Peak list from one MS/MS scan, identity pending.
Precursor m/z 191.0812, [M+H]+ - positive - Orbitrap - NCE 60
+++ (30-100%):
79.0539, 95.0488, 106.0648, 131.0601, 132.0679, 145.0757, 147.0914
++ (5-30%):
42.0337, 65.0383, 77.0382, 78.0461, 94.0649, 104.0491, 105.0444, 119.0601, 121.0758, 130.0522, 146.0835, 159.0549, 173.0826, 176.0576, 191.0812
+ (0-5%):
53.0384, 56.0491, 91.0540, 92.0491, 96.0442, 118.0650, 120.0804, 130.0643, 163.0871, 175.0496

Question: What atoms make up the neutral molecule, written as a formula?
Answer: C10H10N2O2
Question: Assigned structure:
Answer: Cc1nc2cc(C(=O)O)ccc2n1C
